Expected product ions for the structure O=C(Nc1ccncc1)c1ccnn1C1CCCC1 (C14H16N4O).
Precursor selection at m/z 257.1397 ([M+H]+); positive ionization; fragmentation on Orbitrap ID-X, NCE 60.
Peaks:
> 30 %: 95.024
5–30 %: 95.060 96.044 121.039
≤ 5 %: 67.018 69.044
